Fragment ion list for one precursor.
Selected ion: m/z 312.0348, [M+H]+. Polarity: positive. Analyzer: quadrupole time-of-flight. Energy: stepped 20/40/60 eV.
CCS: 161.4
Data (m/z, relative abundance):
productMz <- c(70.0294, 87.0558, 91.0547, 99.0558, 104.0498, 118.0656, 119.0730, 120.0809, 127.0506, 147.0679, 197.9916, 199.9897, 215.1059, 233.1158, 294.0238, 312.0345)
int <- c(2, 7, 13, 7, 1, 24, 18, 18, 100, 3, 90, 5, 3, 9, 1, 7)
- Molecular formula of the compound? C12H14BrN3O2
- Enter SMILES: Cc1ccc(Br)c(NCC(=O)N2CCNC2=O)c1
